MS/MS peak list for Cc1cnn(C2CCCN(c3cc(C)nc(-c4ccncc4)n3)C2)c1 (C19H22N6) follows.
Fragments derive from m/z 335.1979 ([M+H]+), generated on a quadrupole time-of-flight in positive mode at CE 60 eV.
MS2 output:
253.145 = 0.13 [C15H17N4+]
225.114 = 1.00 [C13H13N4+]
211.099 = 0.07 [C12H11N4+]
199.099 = 0.16 [C11H11N4+]
198.103 = 0.06 [C12H12N3+]
170.072 = 0.21 [C10H8N3+]
105.045 = 0.15 [C6H5N2+]
80.050 = 0.12 [C5H6N+]
